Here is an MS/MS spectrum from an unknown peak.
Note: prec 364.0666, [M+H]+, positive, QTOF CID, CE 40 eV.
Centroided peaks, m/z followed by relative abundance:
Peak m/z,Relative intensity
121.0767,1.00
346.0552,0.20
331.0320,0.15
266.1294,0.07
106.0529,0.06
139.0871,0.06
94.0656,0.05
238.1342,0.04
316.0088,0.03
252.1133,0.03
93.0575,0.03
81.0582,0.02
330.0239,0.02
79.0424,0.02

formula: C16H18BrN3O2
smiles: COc1cc(Br)cc(C)c1NC(=O)c1cc(N(C)C)ccn1
